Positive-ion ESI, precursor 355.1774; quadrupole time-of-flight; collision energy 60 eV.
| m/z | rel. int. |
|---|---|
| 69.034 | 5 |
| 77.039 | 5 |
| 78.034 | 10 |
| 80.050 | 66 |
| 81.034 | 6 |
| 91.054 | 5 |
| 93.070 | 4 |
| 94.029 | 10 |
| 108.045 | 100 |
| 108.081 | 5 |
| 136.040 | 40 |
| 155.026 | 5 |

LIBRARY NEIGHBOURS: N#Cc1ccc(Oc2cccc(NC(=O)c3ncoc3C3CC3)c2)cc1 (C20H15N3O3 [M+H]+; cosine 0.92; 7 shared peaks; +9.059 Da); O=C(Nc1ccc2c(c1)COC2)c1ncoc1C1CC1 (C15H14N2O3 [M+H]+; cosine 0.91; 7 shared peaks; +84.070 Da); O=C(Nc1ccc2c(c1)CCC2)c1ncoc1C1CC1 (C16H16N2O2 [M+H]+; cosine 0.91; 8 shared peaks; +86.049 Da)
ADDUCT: [M+H]+
NEUTRAL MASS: 354.1692
FORMULA: C19H22N4O3
SMILES: C1(c2ocnc2C(=O)N2CC3CCCC3(c3nnc(C4CC4)o3)C2)CC1
